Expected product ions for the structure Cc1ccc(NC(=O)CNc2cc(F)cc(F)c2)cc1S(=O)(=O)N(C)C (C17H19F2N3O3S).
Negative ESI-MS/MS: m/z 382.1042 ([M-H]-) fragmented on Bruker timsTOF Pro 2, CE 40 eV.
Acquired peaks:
274.0928	100
213.0705	77
169.0211	56
168.0265	31
108.0125	29
105.0581	18
113.0212	17
128.0317	14
382.1045	10
140.0312	8
132.0440	2
Collision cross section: 190.9
